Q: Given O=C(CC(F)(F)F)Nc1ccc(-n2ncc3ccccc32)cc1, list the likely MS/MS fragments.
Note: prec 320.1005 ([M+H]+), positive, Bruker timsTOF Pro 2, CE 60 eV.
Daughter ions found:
strong (>30%): 181.0767 182.0843
medium (5-30%): 166.0656 192.0683 [C13H8N2+] 193.0753 [C13H9N2+] 194.0839 [C13H10N2+] 208.0869 [C13H10N3+] 236.0820 [C14H10N3O+]
CCS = 173.6
